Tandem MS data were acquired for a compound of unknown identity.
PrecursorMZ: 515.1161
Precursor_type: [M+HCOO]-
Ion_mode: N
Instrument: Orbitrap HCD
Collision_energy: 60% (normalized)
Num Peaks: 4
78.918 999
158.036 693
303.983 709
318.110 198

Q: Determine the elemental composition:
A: C20H23BrN8O
Q: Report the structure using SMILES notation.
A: O=C(Nc1cccc(Nc2ncc(Br)c(NCCc3cnc[nH]3)n2)c1)N1CCCC1
